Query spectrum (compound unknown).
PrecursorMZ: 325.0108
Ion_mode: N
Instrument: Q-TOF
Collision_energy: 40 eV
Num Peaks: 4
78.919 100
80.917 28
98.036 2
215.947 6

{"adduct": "[M-H]-", "formula": "C12H12BrFN4O", "groups": "amide; benzene ring; aryl fluoride; aryl bromide", "smiles": "CCn1cnnc1CNC(=O)c1cc(F)cc(Br)c1"}
